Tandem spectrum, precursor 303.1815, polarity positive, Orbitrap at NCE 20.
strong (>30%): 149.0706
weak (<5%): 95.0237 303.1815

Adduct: [M+H]+
Formula: C16H22N4O2
Fragments: 149.0706 C8H9N2O+
Rdbe: 8
Smiles: CN1CC2C(CCCN2C(=O)c2cnn(C3CCC3)c2)C1=O
